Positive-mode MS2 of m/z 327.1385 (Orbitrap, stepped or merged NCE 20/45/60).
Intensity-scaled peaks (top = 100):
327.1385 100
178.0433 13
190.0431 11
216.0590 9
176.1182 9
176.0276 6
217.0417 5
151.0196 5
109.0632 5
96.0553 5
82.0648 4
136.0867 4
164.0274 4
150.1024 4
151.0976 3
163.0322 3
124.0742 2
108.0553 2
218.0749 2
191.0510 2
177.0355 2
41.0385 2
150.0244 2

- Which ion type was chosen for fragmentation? [M+H]+
- Based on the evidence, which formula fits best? C16H18N6S
- Functional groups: aniline nitrogen, piperidine, thiophene, pyrimidine
- Canonical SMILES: n1(C2CC2)cnnc1C1CCN(c2ncnc3sccc23)CC1
